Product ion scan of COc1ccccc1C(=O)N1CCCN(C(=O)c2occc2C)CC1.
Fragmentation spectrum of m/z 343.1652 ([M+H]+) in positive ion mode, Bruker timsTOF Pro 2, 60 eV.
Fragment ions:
   mass/charge        rel_int
=============================
      135.0445          1.000
      120.0208          0.074
      109.0288          0.026
      105.0339          0.071
       92.0259          0.295
       79.0543          0.083
       77.0388          0.909
Collision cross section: 173.8
